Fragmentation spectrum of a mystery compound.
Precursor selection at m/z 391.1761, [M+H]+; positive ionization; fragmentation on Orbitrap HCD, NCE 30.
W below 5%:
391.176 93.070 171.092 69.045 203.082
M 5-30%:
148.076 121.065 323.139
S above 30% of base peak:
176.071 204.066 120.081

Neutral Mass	390.1692
Precursor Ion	C22H23N4O3+
Fragments	323.139 C19H19N2O3+; 204.066 C11H10NO3+; 176.071 C10H10NO2+; 148.076 C9H10NO+; 121.065 C8H9O+; 120.081 C8H10N+
Formula	C22H22N4O3
Rdbe	14
Groups	amide; lactam; benzene ring; imidazole
Smiles	c1(Cn2ccnc2)ccccc1CNC(=O)CN1C(=O)C(C)Oc2ccccc21
